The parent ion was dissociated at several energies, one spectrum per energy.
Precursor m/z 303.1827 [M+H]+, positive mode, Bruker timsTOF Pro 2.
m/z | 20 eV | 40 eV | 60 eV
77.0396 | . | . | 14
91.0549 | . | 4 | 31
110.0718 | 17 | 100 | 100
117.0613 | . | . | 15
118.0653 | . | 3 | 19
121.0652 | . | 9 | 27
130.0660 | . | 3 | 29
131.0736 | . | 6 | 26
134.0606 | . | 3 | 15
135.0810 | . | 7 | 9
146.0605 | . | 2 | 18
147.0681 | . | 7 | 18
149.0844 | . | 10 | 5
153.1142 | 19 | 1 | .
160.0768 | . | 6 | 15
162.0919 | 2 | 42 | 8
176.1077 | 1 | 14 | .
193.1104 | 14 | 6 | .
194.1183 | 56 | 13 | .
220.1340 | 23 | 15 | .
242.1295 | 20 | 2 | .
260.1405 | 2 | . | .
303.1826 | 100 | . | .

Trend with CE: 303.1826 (C16H23N4O2+) dominant early, 110.0718 (C5H8N3+) dominant late.
- Annotated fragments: 242.1295 C14H16N3O+, 220.1340 C13H18NO2+, 194.1183 C11H16NO2+, 193.1104 C9H13N4O+, 176.1077 C11H14NO+, 162.0919 C10H12NO+, 160.0768 C10H10NO+, 153.1142 C7H13N4+
- Best-fit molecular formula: C16H22N4O2
- Predicted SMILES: C1CN(C(C)c2nc(C)n[nH]2)CC(c2cccc(OC)c2)O1
